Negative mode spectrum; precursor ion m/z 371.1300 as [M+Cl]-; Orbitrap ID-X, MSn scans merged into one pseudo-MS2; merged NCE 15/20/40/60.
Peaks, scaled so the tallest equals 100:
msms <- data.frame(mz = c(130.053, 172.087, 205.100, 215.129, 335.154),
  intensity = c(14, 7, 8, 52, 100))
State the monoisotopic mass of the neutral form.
336.1620
Formulas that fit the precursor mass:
C9H21FN10OS (+0.4 ppm), C14H23F3N4S (+3.1 ppm), C16H24N4O2S (-4.2 ppm); 21 CHNOPSFCl formulas within 5 ppm
Based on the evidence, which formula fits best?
C16H24N4O2S
Main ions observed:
335.154 C16H23N4O2S-; 215.129 C12H15N4-; 172.087 C10H10N3-; 130.053 C8H6N2-
Substructures:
tertiary amine, sulfonamide, benzene ring, piperazine, imidazole
Canonical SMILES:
O=S(=O)(CCCC)N1CCN(Cc2nc3ccccc3[nH]2)CC1
